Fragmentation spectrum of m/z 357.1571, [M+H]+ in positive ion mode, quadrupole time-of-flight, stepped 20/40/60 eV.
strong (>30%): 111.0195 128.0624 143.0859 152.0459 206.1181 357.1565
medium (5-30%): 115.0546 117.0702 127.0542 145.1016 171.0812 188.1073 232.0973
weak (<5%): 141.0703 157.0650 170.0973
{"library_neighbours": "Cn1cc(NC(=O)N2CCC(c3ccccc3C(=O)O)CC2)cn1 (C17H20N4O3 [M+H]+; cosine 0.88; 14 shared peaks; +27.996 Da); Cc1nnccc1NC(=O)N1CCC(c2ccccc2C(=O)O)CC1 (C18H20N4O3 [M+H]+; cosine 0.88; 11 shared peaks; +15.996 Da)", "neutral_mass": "356.1485", "candidate_formulas": "C10H25ClN8O2S (-3.2 ppm), C18H20N4O4 (+3.8 ppm), C15H30ClO5P (-5.9 ppm), C17H24O8 (+7.6 ppm), C12H29N4O2PS2 (+8.1 ppm); 70 CHNOPSFCl formulas within 10 ppm", "formula": "C18H20N4O4", "smiles": "c1(C2CCN(C(=O)Nc3cc(OC)ncn3)CC2)ccccc1C(=O)O", "name": "2-{1-[(6-methoxypyrimidin-4-yl)carbamoyl]piperidin-4-yl}benzoic acid"}
